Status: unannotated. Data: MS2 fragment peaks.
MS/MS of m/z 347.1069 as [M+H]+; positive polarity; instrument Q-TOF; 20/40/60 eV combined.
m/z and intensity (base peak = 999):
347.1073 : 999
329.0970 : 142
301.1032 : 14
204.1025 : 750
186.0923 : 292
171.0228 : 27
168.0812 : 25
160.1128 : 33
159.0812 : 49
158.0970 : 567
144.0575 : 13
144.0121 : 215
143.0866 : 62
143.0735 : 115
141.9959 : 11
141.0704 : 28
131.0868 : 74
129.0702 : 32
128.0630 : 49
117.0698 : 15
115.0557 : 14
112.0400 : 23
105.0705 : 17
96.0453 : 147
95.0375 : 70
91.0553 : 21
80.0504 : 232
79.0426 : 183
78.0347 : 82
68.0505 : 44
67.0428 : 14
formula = C17H18N2O4S
smiles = Cc1cccc(C2CN(S(=O)(=O)c3cccnc3)CC2C(=O)O)c1
